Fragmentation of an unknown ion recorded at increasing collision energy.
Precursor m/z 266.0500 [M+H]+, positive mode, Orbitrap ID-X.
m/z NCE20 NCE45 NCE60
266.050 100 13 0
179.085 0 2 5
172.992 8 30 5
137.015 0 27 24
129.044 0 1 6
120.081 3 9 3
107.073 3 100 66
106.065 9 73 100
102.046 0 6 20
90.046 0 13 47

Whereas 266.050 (C14H14Cl2N+) is the most intense fragment under gentle conditions, 106.065 (C7H8N+) prevails under harsh ones.
1. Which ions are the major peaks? 172.992 C8H7Cl2+, 137.015 C8H6Cl+, 107.073 C7H9N+, 106.065 C7H8N+, 102.046 C8H6+, 90.046 C7H6+
2. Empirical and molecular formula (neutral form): C14H13Cl2N
3. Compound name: 4-(3,4-Dichlorophenethyl)aniline
4. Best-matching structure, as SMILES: Nc1ccc(CCc2ccc(Cl)c(Cl)c2)cc1
